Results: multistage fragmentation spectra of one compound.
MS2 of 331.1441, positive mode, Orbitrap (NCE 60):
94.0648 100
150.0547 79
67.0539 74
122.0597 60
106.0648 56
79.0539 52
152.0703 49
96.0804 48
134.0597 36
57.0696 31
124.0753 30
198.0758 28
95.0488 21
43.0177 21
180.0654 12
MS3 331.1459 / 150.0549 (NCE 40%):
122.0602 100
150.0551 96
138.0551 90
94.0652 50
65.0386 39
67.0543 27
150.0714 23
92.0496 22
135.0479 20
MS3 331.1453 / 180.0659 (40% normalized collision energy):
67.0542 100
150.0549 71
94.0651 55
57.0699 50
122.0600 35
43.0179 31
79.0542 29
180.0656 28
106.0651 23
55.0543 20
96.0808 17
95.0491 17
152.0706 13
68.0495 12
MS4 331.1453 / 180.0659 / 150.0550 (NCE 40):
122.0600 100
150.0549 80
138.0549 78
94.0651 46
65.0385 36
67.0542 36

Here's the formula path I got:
C18H20FN2O3+, minus C10H12FNO gives C8H8NO2+
C18H20FN2O3+, minus C9H10FN gives C9H10NO3+, minus CH2O gives C8H8NO2+
PRECURSOR_TYPE: [M+H]+. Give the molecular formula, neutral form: C18H19FN2O3. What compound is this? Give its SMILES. O=C(c1coc(C2CCOCC2)n1)N1CCCc2ccc(F)cc21.
